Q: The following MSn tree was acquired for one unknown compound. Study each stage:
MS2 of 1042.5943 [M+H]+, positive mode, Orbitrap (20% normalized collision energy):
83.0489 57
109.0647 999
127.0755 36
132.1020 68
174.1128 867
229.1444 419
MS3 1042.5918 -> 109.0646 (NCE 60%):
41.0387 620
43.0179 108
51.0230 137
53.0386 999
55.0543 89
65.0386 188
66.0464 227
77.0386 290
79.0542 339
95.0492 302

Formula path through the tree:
C53H88NO19+ -(C46H79NO18)-> C7H9O+
1. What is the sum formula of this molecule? C53H87NO19
2. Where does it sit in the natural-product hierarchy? Polyketides / Macrolides / Tylosins
3. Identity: Tylvalosin
4. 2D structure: CCC1OC(=O)CC(OC(C)=O)C(C)C(OC2OC(C)C(OC3CC(C)(O)C(OC(=O)CC(C)C)C(C)O3)C(N(C)C)C2O)C(CC=O)CC(C)C(=O)C=CC(C)=CC1COC1OC(C)C(O)C(OC)C1OC
5. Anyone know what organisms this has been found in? Streptomyces thermotolerans
